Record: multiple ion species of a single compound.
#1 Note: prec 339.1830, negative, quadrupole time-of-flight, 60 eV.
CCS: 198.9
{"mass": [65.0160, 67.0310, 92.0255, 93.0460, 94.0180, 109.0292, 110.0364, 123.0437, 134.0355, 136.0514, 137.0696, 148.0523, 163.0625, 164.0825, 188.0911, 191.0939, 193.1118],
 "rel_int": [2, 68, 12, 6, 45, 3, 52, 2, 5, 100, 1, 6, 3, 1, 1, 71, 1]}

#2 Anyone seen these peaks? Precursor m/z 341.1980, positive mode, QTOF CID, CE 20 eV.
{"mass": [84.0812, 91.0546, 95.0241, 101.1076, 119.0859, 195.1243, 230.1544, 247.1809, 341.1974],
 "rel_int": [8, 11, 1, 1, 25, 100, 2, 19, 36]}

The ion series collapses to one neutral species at 340.1903 from 339.1830 as [M-H]-; 340.1907 from 341.1980 as [M+H]+.
Q: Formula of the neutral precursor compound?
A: C19H24N4O2
Q: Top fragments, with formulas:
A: from the [M+H]+ precursor, 247.1809 C15H23N2O+, 195.1243 C9H15N4O+, 119.0859 C9H11+, 91.0546 C7H7+, 84.0812 C5H10N+
Q: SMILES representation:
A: CCC(C(=O)N1CCC(NC(=O)c2cn[nH]c2)CC1)c1ccccc1
Q: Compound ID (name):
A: N-[1-(2-phenylbutanoyl)piperidin-4-yl]-1H-pyrazole-4-carboxamide
